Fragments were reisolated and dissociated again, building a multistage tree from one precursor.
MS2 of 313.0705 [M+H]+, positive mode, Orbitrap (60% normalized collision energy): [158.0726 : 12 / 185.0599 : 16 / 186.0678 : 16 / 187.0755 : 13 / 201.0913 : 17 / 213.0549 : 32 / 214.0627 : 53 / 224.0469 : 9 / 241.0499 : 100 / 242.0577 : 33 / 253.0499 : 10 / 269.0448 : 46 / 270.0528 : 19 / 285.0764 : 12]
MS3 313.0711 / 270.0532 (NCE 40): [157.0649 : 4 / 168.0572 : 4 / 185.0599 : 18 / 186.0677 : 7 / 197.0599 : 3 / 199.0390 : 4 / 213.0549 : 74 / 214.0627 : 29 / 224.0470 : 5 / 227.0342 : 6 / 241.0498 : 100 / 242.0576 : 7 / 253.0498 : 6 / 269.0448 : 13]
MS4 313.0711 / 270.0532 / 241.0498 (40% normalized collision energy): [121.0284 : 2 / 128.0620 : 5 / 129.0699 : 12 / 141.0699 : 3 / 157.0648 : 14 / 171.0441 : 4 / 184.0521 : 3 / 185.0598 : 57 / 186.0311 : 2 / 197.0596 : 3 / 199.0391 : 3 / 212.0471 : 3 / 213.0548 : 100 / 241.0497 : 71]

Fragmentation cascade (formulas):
C17H13O6+, minus C2H3O gives C15H10O5+, minus CHO gives C14H9O4+
Question: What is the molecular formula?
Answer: C17H12O6
Question: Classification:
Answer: Phenylpropanoids and polyketides > Coumarins and derivatives > Furanocoumarins
Question: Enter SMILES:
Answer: COc1cc2c(c3oc(=O)c4c(c13)CCC4=O)C1C=COC1O2
Question: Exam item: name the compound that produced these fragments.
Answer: AFLATOXIN B1
Question: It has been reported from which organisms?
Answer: Homo sapiens
